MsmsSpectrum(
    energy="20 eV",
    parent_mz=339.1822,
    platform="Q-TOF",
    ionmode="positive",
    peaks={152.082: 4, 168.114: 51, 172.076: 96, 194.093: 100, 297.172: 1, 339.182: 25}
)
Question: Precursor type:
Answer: [M+H]+
Question: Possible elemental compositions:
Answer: C16H31FO2S2 (-0.1 ppm), C19H22N4O2 (+1.9 ppm), C11H27ClN8S (-5.5 ppm); 39 CHNOPSFCl formulas within 10 ppm
Question: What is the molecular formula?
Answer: C19H22N4O2
Question: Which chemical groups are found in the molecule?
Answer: amide, benzene ring, indole, piperidine
Question: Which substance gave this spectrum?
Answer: 4,6-dimethyl-2-[3-(5-methyl-1,2,4-oxadiazol-3-yl)piperidine-1-carbonyl]-1H-indole
Question: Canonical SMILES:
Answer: Cc1cc(C)c2cc(C(=O)N3CCCC(c4noc(C)n4)C3)[nH]c2c1
